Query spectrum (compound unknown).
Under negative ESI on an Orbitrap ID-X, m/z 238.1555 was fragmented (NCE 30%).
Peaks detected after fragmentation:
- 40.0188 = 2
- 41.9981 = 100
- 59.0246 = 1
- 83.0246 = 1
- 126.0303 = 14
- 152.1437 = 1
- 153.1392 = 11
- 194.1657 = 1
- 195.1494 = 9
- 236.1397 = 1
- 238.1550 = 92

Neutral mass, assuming [M-H]-: 238.1555 + 1.0073 = 239.1628 Da.
Tolerance 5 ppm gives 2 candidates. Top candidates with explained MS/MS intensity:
C7H22ClN7 +1.1 ppm, 0%
C12H21N3O2 -2.5 ppm, 100%
m/z 41.9981 cannot arise from C7H22ClN7, but from C12H21N3O2 it is readily CNO-.
Most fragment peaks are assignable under C12H21N3O2, so it is kept (-2.5 ppm, RDBE 4).
Fragment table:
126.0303 C4H4N3O2-, loss of C8H16
41.9981 CNO-, loss of C11H20N2O; cyanate
Name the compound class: Pyrimidines and pyrimidine derivatives
Pretty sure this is c1c(NCCCCCCCC)[nH]c(=O)[nH]c1=O - formula checks out as C12H21N3O2.
